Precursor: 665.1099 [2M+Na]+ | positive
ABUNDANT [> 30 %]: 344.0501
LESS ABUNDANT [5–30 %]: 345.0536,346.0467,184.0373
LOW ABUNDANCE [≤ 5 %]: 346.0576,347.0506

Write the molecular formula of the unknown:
C14H15N3O2S2
What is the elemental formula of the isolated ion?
C28H30N6NaO4S4+
Which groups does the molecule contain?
amide, thioether, benzene ring, thiazole
Elucidated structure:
CSc1sc(NC(=O)CNC(=O)c2ccccc2)nc1C
Instrument:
Bruker timsTOF Pro 2
CE:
20/40/60 eV combined
Collision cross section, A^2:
244.5
